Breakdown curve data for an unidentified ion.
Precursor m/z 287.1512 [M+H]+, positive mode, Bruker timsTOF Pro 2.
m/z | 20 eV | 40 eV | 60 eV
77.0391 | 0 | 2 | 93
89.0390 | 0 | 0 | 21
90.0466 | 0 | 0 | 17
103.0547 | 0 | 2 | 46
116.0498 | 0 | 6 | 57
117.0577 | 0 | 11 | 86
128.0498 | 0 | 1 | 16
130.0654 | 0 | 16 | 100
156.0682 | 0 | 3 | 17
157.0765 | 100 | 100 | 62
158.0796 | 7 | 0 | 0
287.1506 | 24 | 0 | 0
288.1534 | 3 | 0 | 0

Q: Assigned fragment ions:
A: 157.0765 C10H9N2+; 156.0682 C10H8N2+; 128.0498 C9H6N+; 77.0391 C6H5+
Q: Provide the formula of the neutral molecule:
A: C15H18N4O2
Q: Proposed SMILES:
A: NC(=O)C1CN(Cc2ccn(-c3ccccc3)n2)CCO1
